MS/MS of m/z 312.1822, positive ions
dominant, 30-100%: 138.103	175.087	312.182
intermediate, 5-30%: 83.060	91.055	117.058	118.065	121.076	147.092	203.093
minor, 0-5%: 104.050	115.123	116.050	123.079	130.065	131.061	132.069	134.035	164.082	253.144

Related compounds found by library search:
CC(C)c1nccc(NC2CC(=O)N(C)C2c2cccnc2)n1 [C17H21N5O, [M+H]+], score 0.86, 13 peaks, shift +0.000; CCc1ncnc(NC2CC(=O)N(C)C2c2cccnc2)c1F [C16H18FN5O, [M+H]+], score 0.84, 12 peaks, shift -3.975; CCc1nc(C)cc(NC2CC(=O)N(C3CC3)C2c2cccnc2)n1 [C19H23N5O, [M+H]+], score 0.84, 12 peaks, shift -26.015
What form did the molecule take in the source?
[M+H]+
Which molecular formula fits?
C17H21N5O
Which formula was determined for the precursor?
C17H22N5O+
Give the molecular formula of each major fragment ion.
203.093 C10H11N4O+, 175.087 C10H11N2O+, 138.103 C7H12N3+, 118.065 C8H8N+, 117.058 C8H7N+
Unsaturation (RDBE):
10
Which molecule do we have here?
(4R,5S)-4-[(2-ethyl-6-methylpyrimidin-4-yl)amino]-1-methyl-5-(pyridin-3-yl)pyrrolidin-2-one
SMILES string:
CCc1nc(C)cc(NC2CC(=O)N(C)C2c2cccnc2)n1
MS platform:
Bruker timsTOF Pro 2
Which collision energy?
20/40/60 eV combined
CCS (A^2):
180.1
